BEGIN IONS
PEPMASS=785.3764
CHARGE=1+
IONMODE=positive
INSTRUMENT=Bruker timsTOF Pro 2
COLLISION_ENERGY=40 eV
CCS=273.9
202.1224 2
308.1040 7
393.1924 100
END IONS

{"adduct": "[2M+H]+", "formula": "C22H24N4O3", "fragments": "393.1924 C22H25N4O3+, 308.1040 C17H14N3O3+", "smiles": "Cc1cc(C(=O)NCc2ccc(C(=O)N3CCCCC3)cc2)c2c(C)noc2n1"}
